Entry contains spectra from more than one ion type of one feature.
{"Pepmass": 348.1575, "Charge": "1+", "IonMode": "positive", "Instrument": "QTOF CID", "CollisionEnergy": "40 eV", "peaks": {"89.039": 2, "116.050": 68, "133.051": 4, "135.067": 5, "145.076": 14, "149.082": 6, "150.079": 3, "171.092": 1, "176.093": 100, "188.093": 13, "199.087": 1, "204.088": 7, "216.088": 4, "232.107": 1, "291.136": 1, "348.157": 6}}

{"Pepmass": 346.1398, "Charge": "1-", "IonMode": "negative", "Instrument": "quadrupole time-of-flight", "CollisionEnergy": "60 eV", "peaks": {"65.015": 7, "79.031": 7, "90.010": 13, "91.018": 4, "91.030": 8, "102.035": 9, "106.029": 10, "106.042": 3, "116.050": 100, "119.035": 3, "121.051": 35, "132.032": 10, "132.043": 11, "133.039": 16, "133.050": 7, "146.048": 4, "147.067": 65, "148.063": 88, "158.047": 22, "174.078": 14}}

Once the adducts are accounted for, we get 347.1502 from 348.1575 as [M+H]+, 347.1471 from 346.1398 as [M-H]-.
Question: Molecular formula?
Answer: C18H17N7O
Question: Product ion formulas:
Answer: from the [M+H]+ precursor, 204.088 C9H10N5O+, 188.093 C9H10N5+, 176.093 C8H10N5+, 145.076 C9H9N2+, 116.050 C8H6N+
Question: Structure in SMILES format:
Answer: C1CN(Cc2ccc(C#N)cc2)C(=O)C1Nc1ncnc2c1cnn2C
